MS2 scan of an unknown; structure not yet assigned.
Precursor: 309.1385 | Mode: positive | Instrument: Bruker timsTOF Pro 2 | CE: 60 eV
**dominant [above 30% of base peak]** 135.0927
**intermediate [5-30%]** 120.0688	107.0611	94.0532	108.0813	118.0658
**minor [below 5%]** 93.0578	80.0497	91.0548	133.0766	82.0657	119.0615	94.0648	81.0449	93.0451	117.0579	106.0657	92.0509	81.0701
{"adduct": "[M+H]+", "neutral_mass": "308.1307", "precursor_ion": "C14H21N4O2S+", "fragments": "135.0927 C8H11N2+; 120.0688 C7H8N2+; 118.0658 C8H8N+; 107.0611 C6H7N2+; 94.0532 C5H6N2+", "formula": "C14H20N4O2S", "smiles": "CN(Cc1cn2c(n1)CCCC2)S(=O)(=O)CC1(C#N)CC1"}
